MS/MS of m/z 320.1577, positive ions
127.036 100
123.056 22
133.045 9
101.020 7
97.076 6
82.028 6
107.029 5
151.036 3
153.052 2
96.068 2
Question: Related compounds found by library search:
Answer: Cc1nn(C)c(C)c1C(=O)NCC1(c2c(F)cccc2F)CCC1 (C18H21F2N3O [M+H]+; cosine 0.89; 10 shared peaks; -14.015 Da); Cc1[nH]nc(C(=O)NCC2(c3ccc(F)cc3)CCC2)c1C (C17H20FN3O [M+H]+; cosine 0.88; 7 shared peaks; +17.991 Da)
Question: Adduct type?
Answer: [M+H]+
Question: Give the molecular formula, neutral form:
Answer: C17H19F2N3O
Question: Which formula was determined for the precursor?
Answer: C17H20F2N3O+
Question: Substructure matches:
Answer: amide, benzene ring, pyrazole, aryl fluoride
Question: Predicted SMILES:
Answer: Cc1nn(C)cc1C(=O)NCC1(c2c(F)cccc2F)CCC1
Question: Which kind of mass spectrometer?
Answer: Bruker timsTOF Pro 2
Question: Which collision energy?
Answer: 60 eV
Question: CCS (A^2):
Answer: 170.9
